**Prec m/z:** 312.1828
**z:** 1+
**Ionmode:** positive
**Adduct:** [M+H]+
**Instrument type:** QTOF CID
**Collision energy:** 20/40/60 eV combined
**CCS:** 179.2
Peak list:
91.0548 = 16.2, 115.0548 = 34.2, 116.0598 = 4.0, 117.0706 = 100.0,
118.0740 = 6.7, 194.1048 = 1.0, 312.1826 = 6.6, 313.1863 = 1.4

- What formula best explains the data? C17H21N5O
- Structure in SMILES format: NC(=O)c1ncn(C2CCCN(CC=Cc3ccccc3)C2)n1
- Identify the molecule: 1-[1-(3-phenylprop-2-en-1-yl)piperidin-3-yl]-1H-1,2,4-triazole-3-carboxamide
